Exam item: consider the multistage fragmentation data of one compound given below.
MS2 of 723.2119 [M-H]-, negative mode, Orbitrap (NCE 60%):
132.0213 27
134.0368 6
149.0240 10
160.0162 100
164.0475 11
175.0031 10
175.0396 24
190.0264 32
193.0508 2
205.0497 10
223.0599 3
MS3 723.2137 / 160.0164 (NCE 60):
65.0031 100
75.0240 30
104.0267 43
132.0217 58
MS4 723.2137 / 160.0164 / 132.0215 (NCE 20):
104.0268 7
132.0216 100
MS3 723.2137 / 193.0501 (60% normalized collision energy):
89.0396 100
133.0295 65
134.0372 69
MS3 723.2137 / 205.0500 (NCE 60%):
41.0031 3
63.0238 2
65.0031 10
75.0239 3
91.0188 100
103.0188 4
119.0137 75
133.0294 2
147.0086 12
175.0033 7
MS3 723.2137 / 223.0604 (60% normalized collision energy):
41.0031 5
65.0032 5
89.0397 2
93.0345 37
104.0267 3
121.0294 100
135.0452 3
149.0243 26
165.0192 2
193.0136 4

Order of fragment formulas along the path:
C33H39O18-, minus C24H35O15 gives C9H4O3-, minus CO gives C8H4O2-
C33H39O18-, minus C23H30O14 gives C10H9O4-
C33H39O18-, minus C22H30O14 gives C11H9O4-
C33H39O18-, minus C22H28O13 gives C11H11O5-
1. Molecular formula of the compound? C33H40O18
2. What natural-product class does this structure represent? Shikimates and Phenylpropanoids; Phenylpropanoids (C6-C3)
3. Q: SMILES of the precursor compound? COc1cc(C=CC(=O)OC2C(OC(=O)C=Cc3cc(OC)c(O)c(OC)c3)OC(COC3OC(CO)C(O)C(O)C3O)C(O)C2O)ccc1O
4. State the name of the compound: 1-Sinapoyl-2-feruloylgentiobiose
